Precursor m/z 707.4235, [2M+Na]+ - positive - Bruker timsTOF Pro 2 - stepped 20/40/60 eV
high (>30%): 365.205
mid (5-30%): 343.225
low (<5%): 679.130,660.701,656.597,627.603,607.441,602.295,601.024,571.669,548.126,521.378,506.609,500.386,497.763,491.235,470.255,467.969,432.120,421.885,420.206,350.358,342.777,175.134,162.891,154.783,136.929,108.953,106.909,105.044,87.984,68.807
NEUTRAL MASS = 342.2168
FORMULA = C18H26N6O
SMILES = Cc1cc(C)nc(-n2cc(C(=O)N3CCCNCC3)c(C(C)C)n2)n1
